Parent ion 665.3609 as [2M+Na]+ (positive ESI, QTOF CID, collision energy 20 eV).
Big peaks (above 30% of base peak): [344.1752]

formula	C17H24FN3O2
precursor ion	C34H48F2N6NaO4+
rdbe	7
